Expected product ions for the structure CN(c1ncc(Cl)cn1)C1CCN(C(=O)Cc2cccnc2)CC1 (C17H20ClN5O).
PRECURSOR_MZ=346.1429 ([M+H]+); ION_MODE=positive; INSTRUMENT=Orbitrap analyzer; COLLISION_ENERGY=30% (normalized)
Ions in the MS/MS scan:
120.0441 100.0 [C7H6NO+]
84.0805 85.5 [C5H10N+]
203.1175 75.5 [C12H15N2O+]
346.1419 38.8 [C17H21ClN5O+]
227.1055 12.0 [C10H16ClN4+]
144.0320 6.4 [C5H7ClN3+]
92.0494 2.3 [C6H6N+]
56.0494 2.1 [C3H6N+]
